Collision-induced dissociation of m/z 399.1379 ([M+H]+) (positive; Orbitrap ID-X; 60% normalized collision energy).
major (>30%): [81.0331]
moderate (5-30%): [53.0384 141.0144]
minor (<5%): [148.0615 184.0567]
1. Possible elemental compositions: C14H22N8O2S2 (-0.2 ppm), C19H16F2N6O2 (+0.9 ppm), C15H28Cl2N4O2S (-1.0 ppm), C19H19FN6OS (-4.7 ppm); 82 CHNOPSFCl formulas within 5 ppm
2. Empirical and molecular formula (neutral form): C19H16F2N6O2
3. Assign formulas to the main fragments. 184.0567 C9H8F2NO+, 148.0615 C6H6N5+, 141.0144 C7H3F2O+, 81.0331 C5H5O+, 53.0384 C4H5+
4. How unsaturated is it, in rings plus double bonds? 14
5. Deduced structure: o1cccc1CNc1ncnc2c1cnn2CCNC(=O)c1ccc(F)cc1F
6. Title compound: 2,4-difluoro-N-(2-(4-((furan-2-ylmethyl)amino)-1H-pyrazolo(3,4-d)pyrimidin-1-yl)ethyl)benzamide
